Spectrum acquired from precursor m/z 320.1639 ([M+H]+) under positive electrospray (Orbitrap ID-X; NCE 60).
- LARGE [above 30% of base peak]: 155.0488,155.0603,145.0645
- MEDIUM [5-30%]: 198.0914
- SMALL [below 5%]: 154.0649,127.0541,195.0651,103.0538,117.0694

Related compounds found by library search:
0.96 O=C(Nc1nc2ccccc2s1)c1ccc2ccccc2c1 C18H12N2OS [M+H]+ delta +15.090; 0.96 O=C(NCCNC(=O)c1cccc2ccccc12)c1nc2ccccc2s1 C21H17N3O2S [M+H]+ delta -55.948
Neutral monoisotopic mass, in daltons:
319.1572
Empirical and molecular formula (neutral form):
C21H21NO2
Ion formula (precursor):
C21H22NO2+
To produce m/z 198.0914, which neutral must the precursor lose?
C8H10O
Hydrogen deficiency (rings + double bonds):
12
